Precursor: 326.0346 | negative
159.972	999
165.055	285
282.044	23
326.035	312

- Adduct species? [M-H]-
- Suggest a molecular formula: C15H15Cl2NO3
- What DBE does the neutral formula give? 8
- Which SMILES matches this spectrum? O=C(O)C1C2CCC(C2)C1C(=O)Nc1ccc(Cl)c(Cl)c1
- Instrument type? Orbitrap ID-X
- Energy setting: NCE 20
